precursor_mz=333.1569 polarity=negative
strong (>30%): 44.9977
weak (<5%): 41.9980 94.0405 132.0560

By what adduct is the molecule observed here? [M+HCOO]-. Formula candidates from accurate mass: C15H20N4O2 (+0.2 ppm), C10H23F3N4S (-3.0 ppm), C12H21FN4O3 (-3.7 ppm); 10 CHNOPSFCl formulas within 5 ppm. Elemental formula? C15H20N4O2. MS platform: Orbitrap ID-X. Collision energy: 60% (normalized).
